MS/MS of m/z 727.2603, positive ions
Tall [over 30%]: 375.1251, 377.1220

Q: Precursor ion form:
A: [2M+Na]+
Q: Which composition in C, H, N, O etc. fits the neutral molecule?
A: C18H22ClFN2O2
Q: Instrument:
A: Bruker timsTOF Pro 2
Q: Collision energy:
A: 20 eV
Q: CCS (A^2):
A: 255.0
